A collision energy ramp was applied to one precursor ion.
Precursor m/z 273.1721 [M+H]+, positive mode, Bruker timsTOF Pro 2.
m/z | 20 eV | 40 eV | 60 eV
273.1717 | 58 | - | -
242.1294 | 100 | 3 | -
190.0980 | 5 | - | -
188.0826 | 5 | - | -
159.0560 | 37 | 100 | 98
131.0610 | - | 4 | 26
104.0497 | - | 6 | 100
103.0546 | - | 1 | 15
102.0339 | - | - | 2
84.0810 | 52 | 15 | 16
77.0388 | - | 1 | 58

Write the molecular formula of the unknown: C15H20N4O. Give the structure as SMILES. CNC1CCCN(C(=O)c2n[nH]c3ccc(C)cc23)C1.
